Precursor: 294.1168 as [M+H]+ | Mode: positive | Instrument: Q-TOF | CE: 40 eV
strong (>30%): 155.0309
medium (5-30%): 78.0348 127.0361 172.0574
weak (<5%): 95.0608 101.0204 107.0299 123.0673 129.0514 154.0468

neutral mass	293.1088
precursor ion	C13H14F2N5O+
fragments	172.0574 C8H8F2NO+, 155.0309 C8H5F2O+, 127.0361 C7H5F2+
formula	C13H13F2N5O
rdbe	9
groups	amide, benzene ring, aryl fluoride
smiles	Cc1cc(F)c(C(=O)NC(c2nn[nH]n2)C2CC2)cc1F
name	N-[cyclopropyl(2H-1,2,3,4-tetrazol-5-yl)methyl]-2,5-difluoro-4-methylbenzamide
